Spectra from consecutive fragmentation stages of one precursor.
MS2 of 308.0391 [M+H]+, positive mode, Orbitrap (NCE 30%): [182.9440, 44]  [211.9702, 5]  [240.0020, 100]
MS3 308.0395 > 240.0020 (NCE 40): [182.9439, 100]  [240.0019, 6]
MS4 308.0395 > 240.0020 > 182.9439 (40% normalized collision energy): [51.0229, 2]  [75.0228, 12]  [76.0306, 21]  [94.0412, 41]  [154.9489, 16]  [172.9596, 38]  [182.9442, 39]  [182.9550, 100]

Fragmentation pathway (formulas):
C13H15BrN3O+ -(C3H4N2)-> C10H11BrNO+ -(C3H7N)-> C7H4BrO+
{"formula": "C13H14BrN3O", "smiles": "O=C(NCCCn1ccnc1)c1ccccc1Br"}
